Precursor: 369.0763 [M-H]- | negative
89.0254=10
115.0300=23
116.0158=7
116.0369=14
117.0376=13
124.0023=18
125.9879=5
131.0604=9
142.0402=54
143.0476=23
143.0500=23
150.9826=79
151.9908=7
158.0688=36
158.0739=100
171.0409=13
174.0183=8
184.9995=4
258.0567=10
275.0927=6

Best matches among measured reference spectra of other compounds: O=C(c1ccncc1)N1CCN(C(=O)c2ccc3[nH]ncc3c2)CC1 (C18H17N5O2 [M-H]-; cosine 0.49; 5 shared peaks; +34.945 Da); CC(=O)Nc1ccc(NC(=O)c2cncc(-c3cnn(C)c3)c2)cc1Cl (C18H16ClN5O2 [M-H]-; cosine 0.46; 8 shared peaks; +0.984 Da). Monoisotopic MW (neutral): 370.0833. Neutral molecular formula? C18H15ClN4O3. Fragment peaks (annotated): 275.0927 C16H11N4O-; 174.0183 C9H4NO3-; 151.9908 C7H3ClNO-; 142.0402 C8H4N3-; 116.0158 C7H2NO-. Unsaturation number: 13. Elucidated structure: c1(Cl)cc(NC(=O)c2cncc(-c3cnn(C)c3)c2)ccc1C(=O)OC. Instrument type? Bruker timsTOF Pro 2. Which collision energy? 60 eV. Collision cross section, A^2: 195.7.
